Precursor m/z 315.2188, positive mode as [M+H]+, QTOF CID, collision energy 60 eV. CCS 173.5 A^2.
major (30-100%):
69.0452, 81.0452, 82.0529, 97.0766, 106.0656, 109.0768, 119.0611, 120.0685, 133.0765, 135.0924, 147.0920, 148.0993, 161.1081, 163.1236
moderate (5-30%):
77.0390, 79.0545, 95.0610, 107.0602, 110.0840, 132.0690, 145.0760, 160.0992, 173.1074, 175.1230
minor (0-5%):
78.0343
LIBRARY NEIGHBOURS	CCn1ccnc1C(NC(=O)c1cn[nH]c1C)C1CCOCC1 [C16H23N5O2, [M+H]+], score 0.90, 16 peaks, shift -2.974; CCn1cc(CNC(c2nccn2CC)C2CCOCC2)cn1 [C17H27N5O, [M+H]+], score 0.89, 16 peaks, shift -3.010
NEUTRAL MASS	314.2107
FORMULA	C18H26N4O
GROUPS	secondary amine; pyridine; imidazole
SMILES	CCn1ccnc1C(NCc1cnccc1C)C1CCOCC1
